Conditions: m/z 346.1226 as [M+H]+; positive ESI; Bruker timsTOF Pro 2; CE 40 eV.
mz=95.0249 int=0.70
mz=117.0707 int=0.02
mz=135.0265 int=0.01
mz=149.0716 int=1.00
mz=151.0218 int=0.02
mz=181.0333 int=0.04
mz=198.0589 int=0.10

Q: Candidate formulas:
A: C25H15NO (-0.1 ppm), C17H17ClFN5 (-1.0 ppm), C17H19N3O3S (+1.8 ppm), C9H15F4N7O3 (-5.6 ppm); 71 CHNOPSFCl formulas within 10 ppm
Q: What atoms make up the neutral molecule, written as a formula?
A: C17H19N3O3S
Q: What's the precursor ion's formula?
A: C17H20N3O3S+
Q: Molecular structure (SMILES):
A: c1ccc2c(c1)S(=O)(=O)CC2CNC(=O)c1cnn(C2CCC2)c1
